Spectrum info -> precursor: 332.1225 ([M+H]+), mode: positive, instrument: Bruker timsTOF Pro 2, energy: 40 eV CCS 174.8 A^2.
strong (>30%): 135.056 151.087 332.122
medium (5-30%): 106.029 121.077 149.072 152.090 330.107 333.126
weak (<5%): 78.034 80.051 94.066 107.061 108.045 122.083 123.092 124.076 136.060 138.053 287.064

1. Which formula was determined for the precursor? C14H17F3N3O3+
2. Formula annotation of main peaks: 135.056 C7H7N2O+; 121.077 C7H9N2+; 106.029 C6H4NO+
3. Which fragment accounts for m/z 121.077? C7H9N2+
4. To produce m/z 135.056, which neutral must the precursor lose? C7H10F3NO2
5. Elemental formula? C14H16F3N3O3
6. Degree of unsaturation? 7
7. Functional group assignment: carboxylic acid, amide, aniline nitrogen, pyridine, pyrrolidine, trifluoromethyl
8. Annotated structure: CN(C)c1ccc(C(=O)N2CC(C(=O)O)C(C(F)(F)F)C2)cn1
